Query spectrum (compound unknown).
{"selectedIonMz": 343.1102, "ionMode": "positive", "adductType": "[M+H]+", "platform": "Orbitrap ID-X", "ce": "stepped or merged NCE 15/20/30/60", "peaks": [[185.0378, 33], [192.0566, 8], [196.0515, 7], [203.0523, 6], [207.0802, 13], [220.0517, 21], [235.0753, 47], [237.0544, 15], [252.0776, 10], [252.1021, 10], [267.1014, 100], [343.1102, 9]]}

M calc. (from [M+H]+): 343.1102 - 1.0073 = 342.1029 Da
How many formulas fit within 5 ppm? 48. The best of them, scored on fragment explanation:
C12H20ClF5O3 +2.4 ppm, 91%
C18H18N2O3S -2.6 ppm, 100%
C9H20FN6O3PS -2.9 ppm, 94%
Result: C18H18N2O3S explains the most MS/MS signal at -2.6 ppm, RDBE 11.
How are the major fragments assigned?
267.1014 C17H15O3+, loss of CH4N2S
252.1021 C16H14NO2+, loss of C2H5NOS
252.0776 C16H12O3+, loss of C2H7N2S
235.0753 C16H11O2+, loss of C2H8N2OS
207.0802 C15H11O+, loss of C3H8N2O2S
185.0378 C7H9N2O2S+, loss of C11H10O
Putative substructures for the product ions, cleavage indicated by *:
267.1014 *C(C)=C(C(=O)OC)C(*)c1ccc(OC)c2ccccc12
185.0378 *C1NC(=S)NC(C)=C1C(=O)OC
The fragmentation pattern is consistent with COC(=O)C1=C(C)NC(=S)NC1c1ccc(OC)c2ccccc12, formula C18H18N2O3S.
